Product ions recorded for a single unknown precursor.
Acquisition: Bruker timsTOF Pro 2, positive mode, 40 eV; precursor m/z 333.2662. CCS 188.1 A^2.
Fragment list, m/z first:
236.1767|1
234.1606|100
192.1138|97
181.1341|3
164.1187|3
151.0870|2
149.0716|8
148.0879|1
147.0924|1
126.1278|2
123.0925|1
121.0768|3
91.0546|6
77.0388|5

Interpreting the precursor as [M+H]+ gives M = 333.2662 - 1.0073, i.e. 332.2589 Da.
My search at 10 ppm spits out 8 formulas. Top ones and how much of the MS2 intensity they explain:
C16H33FN4O2 +0.5 ppm, 1%
C17H37N2O2P -1.0 ppm, 1%
C19H32N4O +3.9 ppm, 100%
C12H29FN10 +8.6 ppm, 1%
Highest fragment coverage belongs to C19H32N4O, which deviates by +3.9 ppm and has RDBE 6.
Product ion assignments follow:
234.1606 C13H20N3O+, loss of C6H13N
192.1138 C10H14N3O+, loss of C9H19N
181.1341 C10H17N2O+, loss of C9H16N2
149.0716 C8H9N2O+, loss of C11H24N2
Bond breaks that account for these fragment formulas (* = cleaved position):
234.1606 *CCN(CCC)C(=O)c1cc(CC)nnc1C
181.1341 *CN(CCN1CCCCCC1)C(*)=O
149.0716 *C(=O)c1cc(CC)nnc1C
Assigned: N-[2-(azepan-1-yl)ethyl]-6-ethyl-3-methyl-N-propylpyridazine-4-carboxamide / C19H32N4O / CCCN(CCN1CCCCCC1)C(=O)c1cc(CC)nnc1C
